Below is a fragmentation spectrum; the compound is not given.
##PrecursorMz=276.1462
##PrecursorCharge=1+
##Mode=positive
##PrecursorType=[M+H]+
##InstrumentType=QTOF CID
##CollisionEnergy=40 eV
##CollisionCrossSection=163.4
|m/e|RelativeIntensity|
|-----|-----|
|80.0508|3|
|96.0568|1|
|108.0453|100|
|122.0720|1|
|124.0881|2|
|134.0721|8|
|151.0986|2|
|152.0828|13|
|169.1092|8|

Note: [M+H]+ assumed; M = 276.1462 - 1.0073 = 275.1389 Da.
Candidate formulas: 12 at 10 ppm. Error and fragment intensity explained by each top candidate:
C10H18FN5O3 -1.6 ppm, 100%
C13H17N5O2 +2.5 ppm, 100%
C11H22N3O3P -3.5 ppm, 100%
C7H19F2N5O4 -5.8 ppm, 94%
C10H21N5O2S -9.7 ppm, 94%
Tied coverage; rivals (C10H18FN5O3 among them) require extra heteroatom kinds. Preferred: C13H17N5O2, +2.5 ppm, RDBE 8.
Sub-formulas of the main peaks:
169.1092 C7H13N4O+, loss of C6H5NO
152.0828 C7H10N3O+, loss of C6H8N2O
134.0721 C7H8N3+, loss of C6H10N2O2
108.0453 C6H6NO+, loss of C7H12N4O
80.0508 C5H6N+, loss of C8H12N4O2
Bond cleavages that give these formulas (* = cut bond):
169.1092 *NCC1CCC(c2ncn[nH]2)O1
152.0828 *CC1CCC(c2ncn[nH]2)O1
108.0453 *C(=O)c1cc[nH]c1C
80.0508 *c1cc[nH]c1C
Our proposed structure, Cc1[nH]ccc1C(=O)NCC1CCC(c2ncn[nH]2)O1, matches the formula C13H17N5O2.
